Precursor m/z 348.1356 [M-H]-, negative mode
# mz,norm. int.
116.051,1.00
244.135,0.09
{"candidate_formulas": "C20H19N3O3 (+0.7 ppm), C9H22ClF2N7O3 (-3.4 ppm), C18H18F3N3O (+7.7 ppm); 65 CHNOPSFCl formulas within 10 ppm", "formula": "C20H19N3O3", "groups": "ester, amide, methoxy, benzene ring, pyrazole", "smiles": "COC(=O)c1cc(C(=O)Nc2c(C)cccc2C)n(-c2ccccc2)n1", "instrument": "Bruker timsTOF Pro 2", "collision_energy": "40 eV", "ccs": "189.0"}
